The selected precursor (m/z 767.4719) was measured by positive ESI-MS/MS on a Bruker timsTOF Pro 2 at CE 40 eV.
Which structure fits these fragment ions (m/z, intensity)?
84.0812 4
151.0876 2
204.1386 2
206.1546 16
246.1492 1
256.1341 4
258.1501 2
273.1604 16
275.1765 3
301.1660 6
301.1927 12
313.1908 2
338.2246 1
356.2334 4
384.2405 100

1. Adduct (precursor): [2M+H]+
2. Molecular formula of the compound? C21H29N5O2
3. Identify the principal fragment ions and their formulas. 384.2405 C21H30N5O2+, 301.1660 C16H21N4O2+, 206.1546 C13H20NO+
4. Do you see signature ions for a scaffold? 84.0812 = tetrahydropyridinium (piperidine type)
5. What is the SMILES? COc1ccc(CC2CCCCN2C(=O)c2cn(C3CCNCC3)nn2)cc1
